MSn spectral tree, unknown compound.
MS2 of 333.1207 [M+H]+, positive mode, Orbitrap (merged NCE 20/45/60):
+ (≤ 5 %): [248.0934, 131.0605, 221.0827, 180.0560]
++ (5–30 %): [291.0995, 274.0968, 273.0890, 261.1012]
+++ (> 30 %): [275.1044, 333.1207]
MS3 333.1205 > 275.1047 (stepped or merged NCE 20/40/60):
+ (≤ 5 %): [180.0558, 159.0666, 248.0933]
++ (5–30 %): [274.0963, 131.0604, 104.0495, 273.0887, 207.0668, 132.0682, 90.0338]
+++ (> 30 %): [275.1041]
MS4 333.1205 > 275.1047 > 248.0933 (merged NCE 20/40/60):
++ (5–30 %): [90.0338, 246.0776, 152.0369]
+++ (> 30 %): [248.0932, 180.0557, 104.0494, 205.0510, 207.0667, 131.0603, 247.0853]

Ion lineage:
C16H13N8O+ -(CH2N2O)-> C15H11N6+ -(CHN)-> C14H10N5+
1. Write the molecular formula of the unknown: C16H12N8O
2. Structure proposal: Cc1nc2ccc(-n3c(-c4nonc4N)nc4cnccc43)cc2[nH]1
